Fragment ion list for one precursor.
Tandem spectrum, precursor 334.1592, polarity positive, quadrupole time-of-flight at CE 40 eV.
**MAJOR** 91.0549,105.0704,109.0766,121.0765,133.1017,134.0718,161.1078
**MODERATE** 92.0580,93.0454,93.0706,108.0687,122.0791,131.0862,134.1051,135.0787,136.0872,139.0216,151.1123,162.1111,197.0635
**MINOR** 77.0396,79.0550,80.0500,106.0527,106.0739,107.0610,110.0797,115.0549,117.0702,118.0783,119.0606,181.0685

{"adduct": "[M+H]+", "formula": "C17H23N3O2S", "name": "4-(2-methylpropyl)-N-[2-(3-methylpyrazin-2-yl)ethyl]benzene-1-sulfonamide", "smiles": "Cc1nccnc1CCNS(=O)(=O)c1ccc(CC(C)C)cc1"}
